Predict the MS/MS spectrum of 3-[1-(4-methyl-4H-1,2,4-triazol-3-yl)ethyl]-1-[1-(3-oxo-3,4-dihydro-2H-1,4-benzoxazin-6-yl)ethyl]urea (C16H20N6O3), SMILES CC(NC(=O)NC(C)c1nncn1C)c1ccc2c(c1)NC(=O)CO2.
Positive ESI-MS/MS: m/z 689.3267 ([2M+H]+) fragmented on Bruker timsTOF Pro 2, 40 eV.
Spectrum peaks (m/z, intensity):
[170.1041, 999] = C6H12N5O+
[176.0717, 521] = C10H10NO2+
[345.1682, 501] = C16H21N6O3+
[127.0983, 500] = C5H11N4+
[153.0781, 192] = C6H9N4O+
[84.0571, 41] = C3H6N3+
